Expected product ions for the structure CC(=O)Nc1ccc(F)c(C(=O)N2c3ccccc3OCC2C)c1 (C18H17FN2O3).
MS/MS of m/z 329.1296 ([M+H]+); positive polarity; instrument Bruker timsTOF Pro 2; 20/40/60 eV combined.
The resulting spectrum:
180.0461:100[C9H7FNO2+] 329.1303:46[C18H18FN2O3+] 110.0405:28[C6H5FN+] 83.0295:16 111.0244:9 152.0512:8[C8H7FNO+] 138.0353:8[C7H5FNO+] 120.0449:4[C7H6NO+] 90.0341:2[C6H4N+] 124.0558:2[C7H7FN+]
Ion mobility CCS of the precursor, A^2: 172.7
